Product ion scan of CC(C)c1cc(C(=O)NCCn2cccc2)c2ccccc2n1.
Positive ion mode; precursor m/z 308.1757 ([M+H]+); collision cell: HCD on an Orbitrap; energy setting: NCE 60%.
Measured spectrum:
171.1045 100 C12H13N+
170.0967 82 C12H12N+
213.1391 41 C14H17N2+
241.1341 26 C15H17N2O+
227.1184 20 C14H15N2O+
155.0731 19 C11H9N+
186.1281 16
198.0917 16 C13H12NO+
128.0496 15 C9H6N+
185.1202 12
144.0809 9
